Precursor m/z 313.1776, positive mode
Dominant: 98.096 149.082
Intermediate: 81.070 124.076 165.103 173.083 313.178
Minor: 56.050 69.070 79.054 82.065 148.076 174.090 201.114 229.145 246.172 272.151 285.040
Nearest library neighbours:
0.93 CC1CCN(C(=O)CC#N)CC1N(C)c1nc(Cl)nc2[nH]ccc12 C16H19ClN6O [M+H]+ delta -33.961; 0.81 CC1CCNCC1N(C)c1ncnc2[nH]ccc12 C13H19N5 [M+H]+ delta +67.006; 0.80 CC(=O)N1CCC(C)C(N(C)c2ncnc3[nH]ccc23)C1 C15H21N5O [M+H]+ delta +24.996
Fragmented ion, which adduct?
[M+H]+
Chemical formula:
C16H20N6O
Any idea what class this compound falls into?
Piperidines / N-acylpiperidines
What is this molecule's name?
Tofacitinib
Annotation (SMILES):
CC1CCN(C(=O)CC#N)CC1N(C)c1ncnc2[nH]ccc12
Instrument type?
Orbitrap ID-X
CE:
NCE 45
